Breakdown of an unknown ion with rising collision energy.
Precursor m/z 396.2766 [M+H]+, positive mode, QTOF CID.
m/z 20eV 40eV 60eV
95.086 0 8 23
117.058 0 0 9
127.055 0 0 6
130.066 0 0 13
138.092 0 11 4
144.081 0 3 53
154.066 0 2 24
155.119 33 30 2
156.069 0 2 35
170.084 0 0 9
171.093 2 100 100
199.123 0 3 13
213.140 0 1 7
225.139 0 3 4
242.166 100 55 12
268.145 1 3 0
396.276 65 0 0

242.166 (C15H20N3+) rules the low-energy spectrum, and 171.093 (C11H11N2+) rules the high-energy one.
Fragments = 242.166 C15H20N3+, 199.123 C13H15N2+, 171.093 C11H11N2+, 156.069 C10H8N2+, 155.119 C8H15N2O+, 154.066 C11H8N+, 138.092 C8H12NO+, 130.066 C9H8N+
Formula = C23H33N5O
Smiles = CC1(C)Cc2c(cnn2-c2ccccc2)CN(C(=O)NCCC2CCC(N)C2)C1
